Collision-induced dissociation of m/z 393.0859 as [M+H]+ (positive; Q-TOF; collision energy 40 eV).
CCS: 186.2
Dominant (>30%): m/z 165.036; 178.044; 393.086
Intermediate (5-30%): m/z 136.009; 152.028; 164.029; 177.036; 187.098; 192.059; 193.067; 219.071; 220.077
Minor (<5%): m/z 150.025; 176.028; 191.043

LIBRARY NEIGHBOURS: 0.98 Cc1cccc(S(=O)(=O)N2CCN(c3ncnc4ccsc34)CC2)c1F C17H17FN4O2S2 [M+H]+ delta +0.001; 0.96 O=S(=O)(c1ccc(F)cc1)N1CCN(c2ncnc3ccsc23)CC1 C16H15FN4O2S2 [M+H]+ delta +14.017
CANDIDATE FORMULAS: C17H17FN4O2S2 (+2.4 ppm), C11H20O15 (-4.1 ppm), C21H13FN2O5 (-5.7 ppm), C12H15F3N8S2 (-6.9 ppm), C22H17FN2S2 (-7.9 ppm); 204 CHNOPSFCl formulas within 10 ppm
FORMULA: C17H17FN4O2S2
GROUPS: sulfonamide; benzene ring; piperazine; thiophene; pyrimidine; aryl fluoride
SMILES: Cc1ccc(S(=O)(=O)N2CCN(c3ncnc4ccsc34)CC2)c(F)c1
NAME: 1-(2-fluoro-4-methylbenzenesulfonyl)-4-{thieno[3,2-d]pyrimidin-4-yl}piperazine
